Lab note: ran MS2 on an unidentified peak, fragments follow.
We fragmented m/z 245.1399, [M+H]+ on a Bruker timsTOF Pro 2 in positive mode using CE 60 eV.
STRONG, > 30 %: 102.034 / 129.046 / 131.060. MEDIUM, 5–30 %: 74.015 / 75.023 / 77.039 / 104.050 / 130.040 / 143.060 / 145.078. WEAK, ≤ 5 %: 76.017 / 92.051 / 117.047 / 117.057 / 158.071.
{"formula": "C13H16N4O", "smiles": "CCNC(=O)CN(C)c1cnc2ccccc2n1"}
